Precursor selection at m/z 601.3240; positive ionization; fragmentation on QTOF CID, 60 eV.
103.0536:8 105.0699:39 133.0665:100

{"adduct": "[2M+H]+", "formula": "C16H20N4O2", "fragments": "133.0665 C9H9O+; 105.0699 C8H9+; 103.0536 C8H7+", "smiles": "Cc1cccc(C(=O)N2CCC(c3nc(=O)[nH][nH]3)CC2)c1C"}
